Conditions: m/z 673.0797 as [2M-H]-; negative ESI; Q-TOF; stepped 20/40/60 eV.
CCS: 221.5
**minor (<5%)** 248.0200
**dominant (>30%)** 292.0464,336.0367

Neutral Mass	337.0432
Formula	C12H13F2NO6S
Smiles	COc1cc(F)c(S(=O)(=O)N2CCOC(C(=O)O)C2)cc1F
